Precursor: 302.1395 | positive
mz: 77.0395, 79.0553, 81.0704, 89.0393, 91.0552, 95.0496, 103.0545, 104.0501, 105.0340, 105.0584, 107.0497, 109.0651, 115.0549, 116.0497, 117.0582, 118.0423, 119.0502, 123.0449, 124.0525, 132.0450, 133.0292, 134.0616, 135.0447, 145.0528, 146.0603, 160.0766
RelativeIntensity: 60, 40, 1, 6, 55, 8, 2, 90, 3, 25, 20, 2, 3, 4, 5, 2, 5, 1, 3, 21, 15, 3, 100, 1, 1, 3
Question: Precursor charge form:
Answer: [M+H]+
Question: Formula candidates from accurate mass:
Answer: C14H20FNO5 (-1.1 ppm), C8H21FN5O4P (+2.3 ppm), C17H19NO4 (+2.7 ppm), C11H21F2NO6 (-4.9 ppm), C11H24ClNO6 (+10.0 ppm); 31 CHNOPSFCl formulas within 10 ppm
Question: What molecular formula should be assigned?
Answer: C17H19NO4
Question: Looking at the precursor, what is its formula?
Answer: C17H20NO4+
Question: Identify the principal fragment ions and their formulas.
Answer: 135.0447 C8H7O2+, 132.0450 C8H6NO+, 107.0497 C7H7O+, 105.0584 C7H7N+, 104.0501 C7H6N+, 91.0552 C7H7+, 79.0553 C6H7+, 77.0395 C6H5+
Question: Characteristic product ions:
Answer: 91.0552 = benzyl/tropylium, 77.0395 = phenyl
Question: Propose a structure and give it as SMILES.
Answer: c1cccc(CN2CCOCC2c2ccc(C)o2)c1C(=O)O
Question: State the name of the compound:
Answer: 2-{[3-(5-methylfuran-2-yl)morpholin-4-yl]methyl}benzoic acid
Question: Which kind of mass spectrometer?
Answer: Bruker timsTOF Pro 2
Question: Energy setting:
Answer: 60 eV
Question: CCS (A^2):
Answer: 164.6
